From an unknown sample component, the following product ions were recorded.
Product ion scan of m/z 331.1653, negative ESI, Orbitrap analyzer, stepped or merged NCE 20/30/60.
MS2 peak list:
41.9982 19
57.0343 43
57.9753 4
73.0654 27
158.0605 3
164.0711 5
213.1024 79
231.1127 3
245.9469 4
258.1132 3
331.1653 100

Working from [M-H]-: M = 331.1653 + 1.0073 = 332.1726 Da.
Taking C18H24N2O4 from the 18 candidates at 5 ppm (-3.1 ppm error, RDBE 8).
Fragment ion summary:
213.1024 C13H13N2O-, loss of C5H10O3
164.0711 C9H10NO2-, loss of C9H13NO2
73.0654 C4H9O-, loss of C14H14N2O3
57.0343 C3H5O-, loss of C15H18N2O3
41.9982 CNO-, loss of C17H23NO3; cyanate
Suggested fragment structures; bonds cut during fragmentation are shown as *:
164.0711 *C(C(=O)O)N(*)Cc1ccccc1
73.0654 *OC(C)(C)C
Compound: CC(C)(C)OC(=O)N1CC2CC1C(C(=O)O)N2Cc1ccccc1; Formula: C18H24N2O4
